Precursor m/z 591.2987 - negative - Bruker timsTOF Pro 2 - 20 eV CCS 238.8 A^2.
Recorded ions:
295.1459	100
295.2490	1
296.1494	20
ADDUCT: [2M-H]-
FORMULA: C18H20N2O2
RDBE: 10
